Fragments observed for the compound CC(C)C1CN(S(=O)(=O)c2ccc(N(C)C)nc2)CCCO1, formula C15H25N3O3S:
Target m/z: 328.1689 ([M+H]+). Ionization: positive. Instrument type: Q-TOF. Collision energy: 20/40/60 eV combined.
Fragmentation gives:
121.077 22
122.084 28
123.092 12
137.072 11
139.087 26
185.039 13
187.054 9
328.170 100
Ion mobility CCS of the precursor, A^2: 179.7
